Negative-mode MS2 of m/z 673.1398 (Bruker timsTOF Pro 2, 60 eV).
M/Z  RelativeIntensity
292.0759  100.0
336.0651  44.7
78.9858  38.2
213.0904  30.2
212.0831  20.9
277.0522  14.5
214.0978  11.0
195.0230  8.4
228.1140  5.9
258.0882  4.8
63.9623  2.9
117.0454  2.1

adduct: [2M-H]-
neutral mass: 337.0732
formula: C14H15N3O5S
precursor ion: C28H29N6O10S2-
fragments: 292.0759 C13H14N3O3S-, 258.0882 C13H12N3O3-, 212.0831 C12H10N3O-, 195.0230 C8H7N2O2S-, 78.9858 CH3O2S-
rdbe: 9
smiles: CS(=O)(=O)c1nc(C(=O)N2CCCC2C(=O)O)c2ccccn12
